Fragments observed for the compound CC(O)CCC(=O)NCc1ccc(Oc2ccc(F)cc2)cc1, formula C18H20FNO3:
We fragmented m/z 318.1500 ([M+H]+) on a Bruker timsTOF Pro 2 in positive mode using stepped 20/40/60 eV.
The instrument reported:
strong (>30%): 201.072
medium (5-30%): 153.070 95.029 152.063 173.077 107.049
weak (<5%): 171.061 75.023 133.045 147.061 172.068
Collision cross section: 185.7
